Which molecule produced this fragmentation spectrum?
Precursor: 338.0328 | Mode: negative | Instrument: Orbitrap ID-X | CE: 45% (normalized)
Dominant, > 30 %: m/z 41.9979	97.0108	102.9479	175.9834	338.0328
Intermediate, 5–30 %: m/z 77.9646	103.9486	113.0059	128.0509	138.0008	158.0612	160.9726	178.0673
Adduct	[M-H]-
Formula	C12H15F2NO4S2
Smiles	Cc1ccsc1S(=O)(=O)NC(=O)C(F)(F)C1CCOCC1
